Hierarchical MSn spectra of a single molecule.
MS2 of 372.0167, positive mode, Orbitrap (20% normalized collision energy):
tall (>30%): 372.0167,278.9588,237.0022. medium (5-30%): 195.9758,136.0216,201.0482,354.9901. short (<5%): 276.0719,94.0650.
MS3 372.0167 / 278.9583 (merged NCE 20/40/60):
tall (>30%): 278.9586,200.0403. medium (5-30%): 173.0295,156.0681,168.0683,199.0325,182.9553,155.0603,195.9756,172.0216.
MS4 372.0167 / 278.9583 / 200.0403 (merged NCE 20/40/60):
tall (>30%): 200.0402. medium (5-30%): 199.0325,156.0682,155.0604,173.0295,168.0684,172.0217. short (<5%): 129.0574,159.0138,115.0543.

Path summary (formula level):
C17H15BrN3S+, minus C6H7N gives C11H8BrN2S+, minus Br gives C11H8N2S+
{"adduct": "[M+H]+", "formula": "C17H14BrN3S", "smiles": "Cc1c(C(=S)Nc2ccccc2)cnn1-c1ccc(Br)cc1"}
